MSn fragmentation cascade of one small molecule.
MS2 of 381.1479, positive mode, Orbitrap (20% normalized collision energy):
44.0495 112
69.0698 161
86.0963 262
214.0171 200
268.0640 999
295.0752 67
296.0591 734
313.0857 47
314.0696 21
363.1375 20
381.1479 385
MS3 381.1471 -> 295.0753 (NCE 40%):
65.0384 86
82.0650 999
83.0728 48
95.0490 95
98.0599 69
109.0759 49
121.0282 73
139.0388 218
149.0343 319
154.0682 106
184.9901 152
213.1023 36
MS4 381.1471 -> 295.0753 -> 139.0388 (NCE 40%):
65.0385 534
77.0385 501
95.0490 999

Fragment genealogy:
C18H25N2O5S+ -(C5H10O)-> C13H15N2O4S+
- Adduct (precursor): [M+H]+
- Based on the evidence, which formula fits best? C18H24N2O5S
- Write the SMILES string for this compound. C=CCC(C)NC(=O)C1CCN(S(=O)(=O)c2ccc(C(=O)O)cc2)CC1
